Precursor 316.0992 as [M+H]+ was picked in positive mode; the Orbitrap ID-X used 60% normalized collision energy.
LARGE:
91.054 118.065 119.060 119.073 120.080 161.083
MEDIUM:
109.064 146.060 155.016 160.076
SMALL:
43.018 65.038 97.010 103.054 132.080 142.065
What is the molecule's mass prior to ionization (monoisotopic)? 315.0929. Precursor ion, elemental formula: C17H18NO3S+. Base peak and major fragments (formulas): 161.083 C10H11NO+, 120.080 C8H10N+, 119.073 C8H9N+, 118.065 C8H8N+, 91.054 C7H7+. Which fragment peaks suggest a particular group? 91.054 = benzyl/tropylium. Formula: C17H17NO3S. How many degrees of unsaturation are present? 10. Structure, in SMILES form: Cc1ccc(S(=O)(=O)CC(=O)N2CCc3ccccc32)cc1.
